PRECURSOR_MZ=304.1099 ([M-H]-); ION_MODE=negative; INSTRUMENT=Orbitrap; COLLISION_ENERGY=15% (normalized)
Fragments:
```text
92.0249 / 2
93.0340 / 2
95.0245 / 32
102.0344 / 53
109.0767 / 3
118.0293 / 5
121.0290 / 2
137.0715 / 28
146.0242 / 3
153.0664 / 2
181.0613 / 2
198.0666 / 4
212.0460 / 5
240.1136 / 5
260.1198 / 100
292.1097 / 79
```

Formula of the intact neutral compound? C15H16FN3O3
Structure, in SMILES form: CC(C)n1ccc(C(=O)NC(C(=O)O)c2ccccc2F)n1
